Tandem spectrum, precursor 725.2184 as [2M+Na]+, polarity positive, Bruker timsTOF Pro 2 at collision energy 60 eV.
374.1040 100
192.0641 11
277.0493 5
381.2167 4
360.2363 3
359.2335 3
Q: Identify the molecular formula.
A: C17H21NO5S
Q: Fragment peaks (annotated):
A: 374.1040 C17H21NNaO5S+, 192.0641 C8H11NNaO3+
Q: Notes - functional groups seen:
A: carboxylic acid; amide; sulfone; benzene ring; pyrrolidine
Q: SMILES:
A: O=C(O)C1CCCN1C(=O)CCS(=O)(=O)c1ccc2c(c1)CCC2
